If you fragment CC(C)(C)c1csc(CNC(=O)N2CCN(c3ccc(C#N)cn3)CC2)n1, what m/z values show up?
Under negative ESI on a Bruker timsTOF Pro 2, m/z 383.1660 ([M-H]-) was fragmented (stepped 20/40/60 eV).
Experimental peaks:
strong (>30%): 187.099 [C10H11N4-]
medium (5-30%): 118.042 [C6H4N3-] 140.054 [C7H10NS-] 383.167 [C19H23N6OS-]
weak (<5%): 131.049 132.056 [C7H6N3-]
